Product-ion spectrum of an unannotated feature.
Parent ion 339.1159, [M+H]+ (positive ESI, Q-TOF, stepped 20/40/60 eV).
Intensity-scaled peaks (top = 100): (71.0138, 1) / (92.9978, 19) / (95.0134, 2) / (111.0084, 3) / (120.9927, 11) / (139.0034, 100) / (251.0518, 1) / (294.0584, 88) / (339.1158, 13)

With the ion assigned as [M+H]+, the free molecule has mass 339.1159 - 1.0073 = 338.1086.
My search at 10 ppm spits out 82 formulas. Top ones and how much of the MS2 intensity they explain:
C11H14N8O5 -0.3 ppm, 100%
C9H16F2N8O2S +0.4 ppm, 100%
C13H17F3N2O5 -1.0 ppm, 100%
C16H16F2N2O4 +2.4 ppm, 100%
C16H19FN2O3S -4.2 ppm, 100%
Tie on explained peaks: C16H16F2N2O4 vs C11H14N8O5. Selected C16H16F2N2O4 at +2.4 ppm, RDBE 9.
Explained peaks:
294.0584 C14H10F2NO4+, loss of dimethylamine or ethylamine (C2H7N)
139.0034 C6H3O4+, loss of C10H14F2N2
Likely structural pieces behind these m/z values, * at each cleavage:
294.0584 *C(CNC(=O)c1cc(C(=O)O)co1)c1c(F)cccc1F
139.0034 *C(=O)c1cc(C(=O)O)co1
Formula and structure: C16H16F2N2O4; CN(C)C(CNC(=O)c1cc(C(=O)O)co1)c1c(F)cccc1F
